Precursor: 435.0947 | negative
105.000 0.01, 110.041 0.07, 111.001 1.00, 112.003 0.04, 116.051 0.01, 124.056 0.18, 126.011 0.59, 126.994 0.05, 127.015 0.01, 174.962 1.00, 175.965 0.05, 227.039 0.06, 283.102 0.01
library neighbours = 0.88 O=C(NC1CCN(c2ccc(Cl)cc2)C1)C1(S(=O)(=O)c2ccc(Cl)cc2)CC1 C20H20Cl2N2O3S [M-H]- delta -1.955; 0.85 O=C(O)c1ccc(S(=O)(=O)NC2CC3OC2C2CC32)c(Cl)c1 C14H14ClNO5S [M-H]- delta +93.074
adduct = [M-H]-
formula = C21H22ClFN2O3S
smiles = O=C(NC1CCCN(c2ccccc2F)C1)C1(S(=O)(=O)c2ccc(Cl)cc2)CC1
instrument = Bruker timsTOF Pro 2
collision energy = 60 eV
ccs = 199.2
